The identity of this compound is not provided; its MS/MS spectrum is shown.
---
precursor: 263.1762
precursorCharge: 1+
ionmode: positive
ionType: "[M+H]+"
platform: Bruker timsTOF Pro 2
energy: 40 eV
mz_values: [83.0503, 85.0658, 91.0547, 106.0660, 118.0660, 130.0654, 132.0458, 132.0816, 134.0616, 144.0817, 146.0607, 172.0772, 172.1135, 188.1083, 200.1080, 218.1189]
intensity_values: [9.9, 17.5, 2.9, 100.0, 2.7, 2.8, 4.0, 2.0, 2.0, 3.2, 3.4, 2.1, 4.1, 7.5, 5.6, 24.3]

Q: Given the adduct [M+H]+, what is the neutral mass? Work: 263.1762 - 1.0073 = 262.1689 Da.
Got 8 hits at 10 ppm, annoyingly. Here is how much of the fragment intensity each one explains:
C15H22N2O2 +3.0 ppm, 90%
C10H23ClN6 +6.3 ppm, 23%
C8H19FN8O +8.9 ppm, 25%
Result: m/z 218.1189 explained (C13H16NO2+, C15H22N2O2); not explained (C8H19FN8O).
Top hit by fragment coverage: C15H22N2O2 [+3.0 ppm, RDBE 6]
Which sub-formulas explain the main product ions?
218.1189 C13H16NO2+, loss of dimethylamine or ethylamine (C2H7N)
200.1080 C13H14NO+, loss of C2H9NO
188.1083 C12H14NO+, loss of C3H9NO
172.1135 C12H14N+, loss of C3H9NO2
106.0660 C7H8N+, loss of C8H15NO2
85.0658 C5H9O+, loss of C10H14N2O
83.0503 C5H7O+, loss of C10H16N2O
Result: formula C15H22N2O2, SMILES CCNCc1ccccc1NC(=O)C1CCOCC1
